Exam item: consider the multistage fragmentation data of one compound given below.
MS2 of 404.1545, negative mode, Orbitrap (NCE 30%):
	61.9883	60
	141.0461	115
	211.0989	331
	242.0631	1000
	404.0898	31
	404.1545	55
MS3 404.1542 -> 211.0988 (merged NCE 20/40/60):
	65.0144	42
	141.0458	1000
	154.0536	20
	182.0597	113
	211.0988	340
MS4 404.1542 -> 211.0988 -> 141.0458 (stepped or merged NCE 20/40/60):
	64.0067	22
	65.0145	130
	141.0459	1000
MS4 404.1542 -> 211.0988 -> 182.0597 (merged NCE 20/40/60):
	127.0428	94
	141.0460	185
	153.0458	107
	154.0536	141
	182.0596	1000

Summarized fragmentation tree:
C22H22N5OS- -(C10H11NOS)-> C12H11N4- -(C2H5)-> C10H6N4-
Question: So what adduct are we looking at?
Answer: [M-H]-
Question: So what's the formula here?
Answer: C22H23N5OS
Question: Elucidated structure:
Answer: CCn1c(SCC(=O)NCCc2ccccc2)nnc1-c1c[nH]c2ccccc12
